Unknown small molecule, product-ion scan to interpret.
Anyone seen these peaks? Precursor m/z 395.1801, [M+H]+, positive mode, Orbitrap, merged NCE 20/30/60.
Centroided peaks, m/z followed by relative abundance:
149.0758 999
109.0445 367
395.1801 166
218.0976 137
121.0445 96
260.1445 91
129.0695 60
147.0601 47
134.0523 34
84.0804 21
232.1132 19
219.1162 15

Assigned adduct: [M+H]+. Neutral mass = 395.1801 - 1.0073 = 394.1728 Da.
Elemental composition C20H27FN2O3S (+0.5 ppm, RDBE 8), picked from 57 formulas within 5 ppm.
Candidate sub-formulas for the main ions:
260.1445 C16H19FNO+, loss of C4H9NO2S
218.0976 C13H13FNO+, loss of C7H15NO2S
149.0758 C10H10F+, loss of C10H18N2O3S
147.0601 C10H8F+, loss of C10H20N2O3S
134.0523 C9H7F+, loss of C11H21N2O3S
129.0695 C10H9+, loss of C10H19FN2O3S
121.0445 C8H6F+, loss of C12H22N2O3S
109.0445 C7H6F+, loss of C13H22N2O3S; fluorobenzyl
For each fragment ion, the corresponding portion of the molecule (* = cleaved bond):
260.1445 *C1CCN(C(=O)C2(c3cccc(F)c3)CCC2)CC1
149.0758 *C1(c2cccc(F)c2)CCC1
147.0601 *C1(c2cccc(F)c2)CCC1
129.0695 *c1cccc(C2(*)CCC2)c1
Assigned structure O=C(N1CCC(N2CCS(=O)(=O)CC2)CC1)C1(c2cccc(F)c2)CCC1; molecular formula C20H27FN2O3S.
